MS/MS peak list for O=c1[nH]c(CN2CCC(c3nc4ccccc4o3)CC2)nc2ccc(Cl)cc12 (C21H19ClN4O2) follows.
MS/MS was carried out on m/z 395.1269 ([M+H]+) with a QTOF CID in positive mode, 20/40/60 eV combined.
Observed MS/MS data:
'96.0816' '37'; '160.0764' '3'; '172.0764' '52'; '215.1186' '100'; '395.1278' '89'
CCS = 194.8
